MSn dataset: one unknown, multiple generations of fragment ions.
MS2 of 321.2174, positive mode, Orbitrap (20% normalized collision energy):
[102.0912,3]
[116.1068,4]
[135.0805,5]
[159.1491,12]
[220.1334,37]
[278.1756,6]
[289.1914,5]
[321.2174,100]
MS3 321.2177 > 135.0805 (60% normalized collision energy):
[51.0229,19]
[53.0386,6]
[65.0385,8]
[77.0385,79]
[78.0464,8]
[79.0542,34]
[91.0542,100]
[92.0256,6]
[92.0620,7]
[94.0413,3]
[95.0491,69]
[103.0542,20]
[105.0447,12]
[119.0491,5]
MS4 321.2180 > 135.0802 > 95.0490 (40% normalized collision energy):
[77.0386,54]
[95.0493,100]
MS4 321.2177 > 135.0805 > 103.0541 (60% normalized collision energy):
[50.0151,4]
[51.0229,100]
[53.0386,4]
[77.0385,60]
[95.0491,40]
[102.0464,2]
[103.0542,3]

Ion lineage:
C18H29N2O3+ -(C9H18N2O2)-> C9H11O+ -(C3H4)-> C6H7O+
C18H29N2O3+ -(C9H18N2O2)-> C9H11O+ -(CH4O)-> C8H7+
- which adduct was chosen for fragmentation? [M+H]+
- Which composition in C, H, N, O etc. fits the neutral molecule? C18H28N2O3
- Assigned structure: COCCN1CCCN(C(=O)C(C)c2cccc(OC)c2)CC1
